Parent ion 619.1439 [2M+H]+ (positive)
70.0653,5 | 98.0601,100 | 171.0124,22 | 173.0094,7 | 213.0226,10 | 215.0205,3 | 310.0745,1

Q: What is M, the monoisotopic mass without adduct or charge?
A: 309.0680
Q: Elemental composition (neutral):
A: C14H13ClFN3O2
Q: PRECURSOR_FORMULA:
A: C28H27Cl2F2N6O4+
Q: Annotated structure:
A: O=C1CCCC(Cc2nc(-c3cccc(Cl)c3F)no2)N1
Q: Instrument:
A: Bruker timsTOF Pro 2
Q: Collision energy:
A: 60 eV
Q: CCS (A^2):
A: 222.5
